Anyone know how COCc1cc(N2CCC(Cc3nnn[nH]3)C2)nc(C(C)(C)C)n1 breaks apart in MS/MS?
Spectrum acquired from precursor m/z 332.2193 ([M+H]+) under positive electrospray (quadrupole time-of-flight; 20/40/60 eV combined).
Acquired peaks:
+++ 30-100% at m/z 304.2144,332.2197.
++ 5-30% at m/z 109.0766,147.0901,162.1028,208.1450,248.1756,262.1919,288.1839,289.2006.
+ 0-5% at m/z 177.1261,189.1238,196.1448,202.1332,216.1470,217.1573,231.1728,246.1606,274.1703.
